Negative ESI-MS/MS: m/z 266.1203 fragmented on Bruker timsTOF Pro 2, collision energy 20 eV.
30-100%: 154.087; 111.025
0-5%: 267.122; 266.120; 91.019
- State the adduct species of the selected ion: [M-H]-
- Mass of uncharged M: 267.1271
- Candidate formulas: C14H18FNO3 (+1.9 ppm), C11H19F2NO4 (-2.4 ppm), C10H17N7S (+3.6 ppm), C12H18ClN5 (+9.4 ppm); 16 CHNOPSFCl formulas within 10 ppm
- Which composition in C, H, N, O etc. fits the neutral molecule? C14H18FNO3
- Please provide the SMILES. c1(OC2CCN(C(C)C(=O)O)CC2)ccc(F)cc1
